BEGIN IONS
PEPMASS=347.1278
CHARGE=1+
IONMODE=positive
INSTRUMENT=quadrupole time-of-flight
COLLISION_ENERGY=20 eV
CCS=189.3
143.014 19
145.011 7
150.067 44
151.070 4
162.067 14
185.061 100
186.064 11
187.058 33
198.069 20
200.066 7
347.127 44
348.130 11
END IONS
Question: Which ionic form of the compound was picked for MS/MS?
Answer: [M+H]+
Question: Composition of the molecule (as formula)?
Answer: C17H19ClN4O2
Question: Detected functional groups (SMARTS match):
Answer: aniline nitrogen, benzene ring, pyrazole, aryl chloride
Question: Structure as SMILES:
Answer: CCCOc1ccc(Cl)cc1NCc1cc(-c2cnn(C)c2)no1
